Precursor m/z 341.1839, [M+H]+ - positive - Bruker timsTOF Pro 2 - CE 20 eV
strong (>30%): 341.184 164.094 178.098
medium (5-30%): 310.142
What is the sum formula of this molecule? C16H20N8O. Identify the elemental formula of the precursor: C16H21N8O+. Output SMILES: Cc1nc(NC2CC(=O)N(C)C2c2ccnn2C)c2cnn(C)c2n1.
